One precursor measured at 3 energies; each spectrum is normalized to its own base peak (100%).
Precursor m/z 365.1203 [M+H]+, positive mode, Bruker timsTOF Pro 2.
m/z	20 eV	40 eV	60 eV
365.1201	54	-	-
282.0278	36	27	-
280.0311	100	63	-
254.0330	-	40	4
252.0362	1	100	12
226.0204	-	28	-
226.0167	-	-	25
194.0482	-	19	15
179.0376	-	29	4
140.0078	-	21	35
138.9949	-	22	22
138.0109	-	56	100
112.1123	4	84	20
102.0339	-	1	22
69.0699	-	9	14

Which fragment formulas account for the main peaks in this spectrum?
280.0311 C12H11ClN3OS+; 252.0362 C11H11ClN3S+; 226.0204 C9H9ClN3S+; 194.0482 C9H9ClN3+; 112.1123 C7H14N+; 69.0699 C5H9+
Predicted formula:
C17H21ClN4OS
Structure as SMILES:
CC(Sc1nnc(-c2ccccc2Cl)n1C)C(=O)NC1CCCC1
Which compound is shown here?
2-{[5-(2-chlorophenyl)-4-methyl-4H-1,2,4-triazol-3-yl]sulfanyl}-N-cyclopentylpropanamide
